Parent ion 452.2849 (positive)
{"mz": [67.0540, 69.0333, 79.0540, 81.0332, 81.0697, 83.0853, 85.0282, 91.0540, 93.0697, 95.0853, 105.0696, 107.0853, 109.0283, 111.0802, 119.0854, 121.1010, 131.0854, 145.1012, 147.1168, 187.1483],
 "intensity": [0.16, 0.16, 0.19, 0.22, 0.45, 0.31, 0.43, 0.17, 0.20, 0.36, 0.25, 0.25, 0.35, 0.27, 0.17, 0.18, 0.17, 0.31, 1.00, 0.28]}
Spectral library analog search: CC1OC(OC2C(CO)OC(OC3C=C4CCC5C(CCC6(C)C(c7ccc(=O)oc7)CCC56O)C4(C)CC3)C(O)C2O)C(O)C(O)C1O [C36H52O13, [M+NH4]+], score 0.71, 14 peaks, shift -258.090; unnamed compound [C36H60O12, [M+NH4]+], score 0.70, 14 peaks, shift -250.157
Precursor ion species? [M+NH4]+
What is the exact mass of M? 434.2516
Formulas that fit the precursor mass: C21H38O9 (-1.2 ppm), C14H35FN6O8 (+2.4 ppm), C25H36ClFN2O (+2.4 ppm), C24H36FN2O2P (+2.8 ppm), C18H38N6O2S2 (+3.0 ppm); 41 CHNOPSFCl formulas within 5 ppm
Give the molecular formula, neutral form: C21H38O9
Exercise: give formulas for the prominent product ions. 147.1168 C11H15+; 85.0282 C4H5O2+; 81.0697 C6H9+
Total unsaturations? 3
Name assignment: 13-oxo-7-[3,4,5-trihydroxy-6-(methoxymethyl)oxan-2-yl]oxytetradecanoic acid
Please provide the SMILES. COCC1OC(OC(CCCCCC(C)=O)CCCCCC(=O)O)C(O)C(O)C1O
Instrument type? Orbitrap ID-X
CE: 60% (normalized)
